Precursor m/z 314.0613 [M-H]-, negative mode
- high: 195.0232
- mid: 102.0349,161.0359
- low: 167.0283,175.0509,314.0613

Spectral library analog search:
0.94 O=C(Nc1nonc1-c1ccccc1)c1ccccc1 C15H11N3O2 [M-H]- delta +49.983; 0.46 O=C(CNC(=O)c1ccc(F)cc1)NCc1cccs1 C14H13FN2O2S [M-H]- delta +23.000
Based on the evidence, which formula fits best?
C15H13N3O3S
Which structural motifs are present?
amide; benzene ring; thiophene
Assigned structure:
O=C(Cn1c(-c2ccccc2)noc1=O)NCc1cccs1
Q: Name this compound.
2-(5-oxo-3-phenyl-4,5-dihydro-1,2,4-oxadiazol-4-yl)-N-[(thiophen-2-yl)methyl]acetamide
Which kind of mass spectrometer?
Bruker timsTOF Pro 2
Which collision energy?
20 eV
Collision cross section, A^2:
168.7
